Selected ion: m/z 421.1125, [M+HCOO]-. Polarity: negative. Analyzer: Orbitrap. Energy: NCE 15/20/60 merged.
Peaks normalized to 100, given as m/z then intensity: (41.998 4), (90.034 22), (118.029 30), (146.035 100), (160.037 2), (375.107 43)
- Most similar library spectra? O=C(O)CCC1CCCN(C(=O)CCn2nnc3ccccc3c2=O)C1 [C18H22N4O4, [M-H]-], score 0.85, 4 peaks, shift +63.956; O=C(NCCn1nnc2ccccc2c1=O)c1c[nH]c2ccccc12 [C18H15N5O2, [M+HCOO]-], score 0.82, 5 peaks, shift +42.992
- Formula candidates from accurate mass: C18H15F3N4O2 (-1.1 ppm), C14H24Cl2F2N2O3 (+2.9 ppm), C18H27Cl2O2P (+4.6 ppm), C22H23Cl2F (-4.8 ppm), C14H17N8O3P (-4.9 ppm); 68 CHNOPSFCl formulas within 5 ppm
- What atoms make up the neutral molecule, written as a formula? C18H15F3N4O2
- Which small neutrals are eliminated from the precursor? CH2O2 (formic acid from the adduct) to 375.107
- Substructure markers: 41.998 = cyanate
- Suggested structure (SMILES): O=C(CCCn1nnc2ccccc2c1=O)Nc1ccc(C(F)(F)F)cc1
